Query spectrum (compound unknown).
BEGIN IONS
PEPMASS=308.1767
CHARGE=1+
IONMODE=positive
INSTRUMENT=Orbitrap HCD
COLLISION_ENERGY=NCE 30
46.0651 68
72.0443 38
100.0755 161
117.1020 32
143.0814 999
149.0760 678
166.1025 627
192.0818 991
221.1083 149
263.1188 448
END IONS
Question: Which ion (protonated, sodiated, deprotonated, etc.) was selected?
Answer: [M+H]+
Question: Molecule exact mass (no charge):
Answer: 307.1696
Question: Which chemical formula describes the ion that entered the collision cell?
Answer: C16H23FN3O2+
Question: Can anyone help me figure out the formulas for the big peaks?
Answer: 263.1188 C14H16FN2O2+, 221.1083 C12H14FN2O+, 192.0818 C11H11FNO+, 166.1025 C10H13FN+, 149.0760 C10H10F+, 143.0814 C6H11N2O2+, 100.0755 C5H10NO+, 46.0651 C2H8N+
Question: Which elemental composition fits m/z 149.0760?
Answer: C10H10F+
Question: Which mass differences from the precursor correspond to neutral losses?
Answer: C2H7N (dimethylamine or ethylamine) to 263.1188
Question: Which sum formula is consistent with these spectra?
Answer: C16H22FN3O2
Question: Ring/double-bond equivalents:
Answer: 7
Question: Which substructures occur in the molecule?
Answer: amide; urea; benzene ring; pyrrolidine; aryl fluoride
Question: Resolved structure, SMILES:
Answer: CN(C)C(=O)CCNC(=O)N1CCCC1c1cccc(F)c1
